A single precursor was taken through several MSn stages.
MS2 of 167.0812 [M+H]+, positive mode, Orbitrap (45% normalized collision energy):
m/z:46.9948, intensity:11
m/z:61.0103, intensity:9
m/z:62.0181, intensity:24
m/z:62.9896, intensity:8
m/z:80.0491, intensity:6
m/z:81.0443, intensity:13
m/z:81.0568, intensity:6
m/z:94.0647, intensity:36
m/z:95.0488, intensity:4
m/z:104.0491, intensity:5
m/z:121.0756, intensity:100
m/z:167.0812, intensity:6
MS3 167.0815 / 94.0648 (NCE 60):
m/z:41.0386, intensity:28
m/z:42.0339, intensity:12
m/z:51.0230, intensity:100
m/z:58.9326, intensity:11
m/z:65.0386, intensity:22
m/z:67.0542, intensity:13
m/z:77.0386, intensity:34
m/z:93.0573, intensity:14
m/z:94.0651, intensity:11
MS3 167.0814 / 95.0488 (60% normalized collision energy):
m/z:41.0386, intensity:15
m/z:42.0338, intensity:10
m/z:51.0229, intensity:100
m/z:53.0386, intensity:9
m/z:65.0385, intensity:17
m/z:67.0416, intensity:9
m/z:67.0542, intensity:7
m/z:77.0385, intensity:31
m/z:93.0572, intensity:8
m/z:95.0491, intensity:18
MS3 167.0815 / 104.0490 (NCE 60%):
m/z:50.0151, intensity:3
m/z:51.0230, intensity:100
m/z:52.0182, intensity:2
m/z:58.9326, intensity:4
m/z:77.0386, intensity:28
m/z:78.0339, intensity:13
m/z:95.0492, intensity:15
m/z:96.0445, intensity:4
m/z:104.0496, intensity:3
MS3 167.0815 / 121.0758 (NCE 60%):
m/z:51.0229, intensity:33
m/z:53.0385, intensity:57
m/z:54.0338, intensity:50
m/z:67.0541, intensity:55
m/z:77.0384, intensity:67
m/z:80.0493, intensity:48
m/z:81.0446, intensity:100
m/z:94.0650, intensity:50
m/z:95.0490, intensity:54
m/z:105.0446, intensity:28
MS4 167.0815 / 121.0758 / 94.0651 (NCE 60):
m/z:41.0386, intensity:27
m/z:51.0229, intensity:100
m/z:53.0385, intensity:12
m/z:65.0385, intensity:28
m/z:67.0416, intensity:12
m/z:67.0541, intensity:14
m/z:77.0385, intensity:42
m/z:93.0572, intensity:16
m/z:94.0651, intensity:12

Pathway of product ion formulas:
C8H11N2O2+, minus C2H3NO2 gives C6H8N+
C8H11N2O2+, minus CH5NO2 gives C7H6N+
C8H11N2O2+, minus CH2O2 gives C7H9N2+, minus CHN gives C6H8N+
- From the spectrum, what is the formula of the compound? C8H10N2O2
- Translate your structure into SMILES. O=C(O)C1CCc2[nH]ncc2C1
- Compound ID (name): 4,5,6,7-Tetrahydro-1H-indazole-5-carboxylic acid
